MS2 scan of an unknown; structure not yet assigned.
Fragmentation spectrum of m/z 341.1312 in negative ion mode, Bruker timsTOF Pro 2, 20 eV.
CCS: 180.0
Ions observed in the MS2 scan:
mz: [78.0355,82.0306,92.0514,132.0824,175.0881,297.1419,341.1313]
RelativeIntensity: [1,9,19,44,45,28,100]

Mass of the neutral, [M-H]- basis: 341.1312 + 1.0073 = 342.1385 Da
Taking C19H19FN2O3 from the 66 candidates at 10 ppm (+1.5 ppm error, RDBE 11).
Identify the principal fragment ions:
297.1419 C18H18FN2O-, loss of carbon dioxide (CO2)
175.0881 C10H11N2O-, loss of C9H7FO2
132.0824 C9H10N-, loss of C10H8FNO3
Our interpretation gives 1-[2-(4-fluorophenyl)ethyl]-6-oxo-2-(pyridin-4-yl)piperidine-3-carboxylic acid (C19H19FN2O3): O=C(O)C1CCC(=O)N(CCc2ccc(F)cc2)C1c1ccncc1
